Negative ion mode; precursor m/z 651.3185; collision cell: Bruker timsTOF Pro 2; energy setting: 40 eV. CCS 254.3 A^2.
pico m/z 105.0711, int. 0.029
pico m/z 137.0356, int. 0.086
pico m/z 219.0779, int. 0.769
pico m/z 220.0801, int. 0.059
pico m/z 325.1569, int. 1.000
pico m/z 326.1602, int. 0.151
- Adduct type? [2M-H]-
- What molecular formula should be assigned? C19H22N2O3
- SMILES: Cc1cccc(CC2(O)CCN(C(=O)c3cc[nH]c(=O)c3)CC2)c1
